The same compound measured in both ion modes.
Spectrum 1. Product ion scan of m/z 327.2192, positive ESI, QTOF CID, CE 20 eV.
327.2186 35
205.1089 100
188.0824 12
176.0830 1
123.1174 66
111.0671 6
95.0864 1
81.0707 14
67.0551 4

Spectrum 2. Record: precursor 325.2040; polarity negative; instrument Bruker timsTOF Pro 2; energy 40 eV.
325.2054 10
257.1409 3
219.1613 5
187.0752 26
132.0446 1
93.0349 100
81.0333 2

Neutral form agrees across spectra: 326.2119 from 327.2192 as [M+H]+; 326.2113 from 325.2040 as [M-H]-.
Question: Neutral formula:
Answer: C19H26N4O
Question: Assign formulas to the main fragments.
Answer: from the [M+H]+ precursor, 205.1089 C10H13N4O+, 188.0824 C10H10N3O+, 123.1174 C9H15+, 111.0671 C4H7N4+, 81.0707 C6H9+
Question: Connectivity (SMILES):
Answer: CC1(C)C2CCCC2C1NCc1nc(COc2ccccc2)n[nH]1
